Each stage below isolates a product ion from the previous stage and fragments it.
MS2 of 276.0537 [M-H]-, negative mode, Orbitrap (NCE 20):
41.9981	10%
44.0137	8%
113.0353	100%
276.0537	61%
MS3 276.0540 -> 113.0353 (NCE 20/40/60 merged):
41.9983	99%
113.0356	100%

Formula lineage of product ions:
C13H11ClN3O2- -(C9H6ClN)-> C4H5N2O2-
1. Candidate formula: C13H12ClN3O2
2. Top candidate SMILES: CN1C(=O)NC(Cc2c[nH]c3c(Cl)cccc23)C1=O
3. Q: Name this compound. Necrostatin 2
